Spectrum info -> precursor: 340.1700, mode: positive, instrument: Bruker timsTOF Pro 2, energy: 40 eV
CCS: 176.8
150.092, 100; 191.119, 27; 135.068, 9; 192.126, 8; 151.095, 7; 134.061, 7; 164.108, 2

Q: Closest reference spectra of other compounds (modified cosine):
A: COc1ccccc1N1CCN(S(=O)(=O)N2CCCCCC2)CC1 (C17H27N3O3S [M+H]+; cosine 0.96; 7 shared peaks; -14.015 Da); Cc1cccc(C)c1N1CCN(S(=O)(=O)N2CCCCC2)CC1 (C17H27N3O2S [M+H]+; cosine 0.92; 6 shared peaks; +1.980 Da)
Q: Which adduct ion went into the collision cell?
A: [M+H]+
Q: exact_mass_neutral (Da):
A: 339.1617
Q: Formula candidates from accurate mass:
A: C14H30NO4PS (-1.7 ppm), C14H19F2N7O (+2.4 ppm), C16H25N3O3S (+3.1 ppm); 40 CHNOPSFCl formulas within 10 ppm
Q: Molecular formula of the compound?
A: C16H25N3O3S
Q: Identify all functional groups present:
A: methoxy, aniline nitrogen, sulfonamide, benzene ring, piperidine, piperazine
Q: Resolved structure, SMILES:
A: COc1ccccc1N1CCN(S(=O)(=O)N2CCCCC2)CC1
